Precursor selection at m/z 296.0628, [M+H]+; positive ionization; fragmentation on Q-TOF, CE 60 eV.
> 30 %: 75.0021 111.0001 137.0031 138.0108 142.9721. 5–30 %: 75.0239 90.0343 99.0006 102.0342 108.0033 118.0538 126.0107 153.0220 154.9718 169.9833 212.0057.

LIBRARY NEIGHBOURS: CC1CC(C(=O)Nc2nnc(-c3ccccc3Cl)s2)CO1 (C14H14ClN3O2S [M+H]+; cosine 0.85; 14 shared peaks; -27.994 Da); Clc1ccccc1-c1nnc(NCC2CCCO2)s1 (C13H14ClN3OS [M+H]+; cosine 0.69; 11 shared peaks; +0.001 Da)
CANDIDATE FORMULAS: C9H17Cl2F2NO3 (+0.6 ppm), C10H17NO5S2 (+2.4 ppm), C13H14ClN3OS (+3.1 ppm), C8H14N3O7P (-4.8 ppm), C8H14FN5O2S2 (-6.0 ppm); 53 CHNOPSFCl formulas within 10 ppm
FORMULA: C13H14ClN3OS
PRECURSOR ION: C13H15ClN3OS+
RDBE: 8
SMILES: CC(C)(C)C(=O)Nc1nnc(-c2ccc(Cl)cc2)s1
